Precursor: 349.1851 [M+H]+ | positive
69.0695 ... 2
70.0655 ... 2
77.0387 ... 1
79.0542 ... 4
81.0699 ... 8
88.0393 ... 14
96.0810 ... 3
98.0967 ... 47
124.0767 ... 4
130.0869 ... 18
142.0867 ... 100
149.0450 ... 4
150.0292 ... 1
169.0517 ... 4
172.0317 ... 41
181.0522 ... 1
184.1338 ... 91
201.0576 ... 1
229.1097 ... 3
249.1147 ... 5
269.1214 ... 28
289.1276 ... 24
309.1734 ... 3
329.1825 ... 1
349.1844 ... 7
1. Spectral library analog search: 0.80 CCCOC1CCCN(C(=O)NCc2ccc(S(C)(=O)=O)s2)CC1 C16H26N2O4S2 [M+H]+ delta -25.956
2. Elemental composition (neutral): C15H23F3N4O2
3. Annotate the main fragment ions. 184.1338 C10H18NO2+, 142.0867 C7H12NO2+, 98.0967 C6H12N+
4. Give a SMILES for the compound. CCCOC1CCCN(C(=O)Nc2cn(C)nc2C(F)(F)F)CC1
5. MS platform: Bruker timsTOF Pro 2
6. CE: stepped 20/40/60 eV
7. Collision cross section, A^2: 175.5
